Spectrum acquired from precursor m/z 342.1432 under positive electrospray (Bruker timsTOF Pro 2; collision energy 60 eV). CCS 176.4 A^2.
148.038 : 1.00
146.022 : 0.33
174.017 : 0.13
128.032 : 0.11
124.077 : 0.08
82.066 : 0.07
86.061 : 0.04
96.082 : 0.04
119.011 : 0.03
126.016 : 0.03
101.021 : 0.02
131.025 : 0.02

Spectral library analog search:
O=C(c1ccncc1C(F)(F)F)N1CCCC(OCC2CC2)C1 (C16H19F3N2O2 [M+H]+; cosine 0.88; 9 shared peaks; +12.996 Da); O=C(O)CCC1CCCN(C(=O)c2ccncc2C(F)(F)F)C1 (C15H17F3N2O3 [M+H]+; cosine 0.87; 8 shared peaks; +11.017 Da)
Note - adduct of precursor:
[M+H]+
Possible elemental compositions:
C12H20N7O3P (-1.8 ppm), C16H18F3N3O2 (+2.4 ppm), C13H25ClFN3O2S (+5.6 ppm), C15H24N3O2PS (+9.5 ppm); 56 CHNOPSFCl formulas within 10 ppm
Formula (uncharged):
C16H18F3N3O2
Which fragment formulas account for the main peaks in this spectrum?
174.017 C7H3F3NO+, 148.038 C6H5F3N+, 146.022 C6H3F3N+, 96.082 C6H10N+, 86.061 C4H8NO+, 82.066 C5H8N+
Structure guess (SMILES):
O=C(c1ccncc1C(F)(F)F)N1CCC(N2CCCC2=O)CC1
